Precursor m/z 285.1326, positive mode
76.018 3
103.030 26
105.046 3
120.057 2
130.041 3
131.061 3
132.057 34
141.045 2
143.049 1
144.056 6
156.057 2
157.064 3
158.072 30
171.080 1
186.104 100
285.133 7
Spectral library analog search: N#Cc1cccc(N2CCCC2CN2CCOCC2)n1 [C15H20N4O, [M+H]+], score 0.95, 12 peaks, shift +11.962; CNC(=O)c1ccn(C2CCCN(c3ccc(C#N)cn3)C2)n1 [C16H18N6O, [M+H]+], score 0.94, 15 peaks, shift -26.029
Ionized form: [M+H]+
Identify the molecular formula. C13H15F3N4
Which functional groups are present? secondary amine; nitrile; pyridine; piperidine; trifluoromethyl
Suggested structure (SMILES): N#Cc1ccc(N2CCCC(NCC(F)(F)F)C2)nc1
Instrument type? Bruker timsTOF Pro 2
Which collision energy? stepped 20/40/60 eV
CCS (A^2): 159.8
